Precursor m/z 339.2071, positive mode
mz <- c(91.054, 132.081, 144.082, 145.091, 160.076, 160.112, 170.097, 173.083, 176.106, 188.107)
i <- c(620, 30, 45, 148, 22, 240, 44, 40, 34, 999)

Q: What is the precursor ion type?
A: [M+H]+
Q: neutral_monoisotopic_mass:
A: 338.1994
Q: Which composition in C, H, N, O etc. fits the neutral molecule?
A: C21H26N2O2
Q: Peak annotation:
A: 188.107 C12H14NO+; 160.112 C11H14N+; 145.091 C10H11N+; 144.082 C10H10N+; 91.054 C7H7+
Q: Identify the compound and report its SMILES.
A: Cc1cc(C)cc(NC(=O)CC2CN(Cc3ccccc3)CCO2)c1
Q: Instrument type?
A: Bruker timsTOF Pro 2
Q: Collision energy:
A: 40 eV
Q: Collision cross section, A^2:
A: 195.2
